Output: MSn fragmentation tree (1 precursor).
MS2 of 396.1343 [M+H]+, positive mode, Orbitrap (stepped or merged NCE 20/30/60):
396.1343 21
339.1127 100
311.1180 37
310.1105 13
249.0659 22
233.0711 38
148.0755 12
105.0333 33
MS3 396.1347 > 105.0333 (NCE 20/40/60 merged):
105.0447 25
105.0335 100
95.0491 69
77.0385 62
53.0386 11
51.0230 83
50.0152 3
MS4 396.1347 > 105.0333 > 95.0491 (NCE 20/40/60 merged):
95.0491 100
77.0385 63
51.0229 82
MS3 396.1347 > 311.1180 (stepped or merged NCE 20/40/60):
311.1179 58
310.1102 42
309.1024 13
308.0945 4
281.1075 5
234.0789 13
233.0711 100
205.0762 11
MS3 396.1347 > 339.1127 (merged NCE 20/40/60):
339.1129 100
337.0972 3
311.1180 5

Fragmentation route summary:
C24H18N3O3+ -(C17H13N3O2)-> C7H5O+
C24H18N3O3+ -(C3H3NO2)-> C21H15N2O+
C24H18N3O3+ -(C2H3NO)-> C22H15N2O2+
FORMULA	C24H17N3O3
CLASS	Pyrimidodiazepines
SMILES	CN1C(=O)c2ccccc2-n2c(nc3ccccc3c2=O)C12OC2c1ccccc1
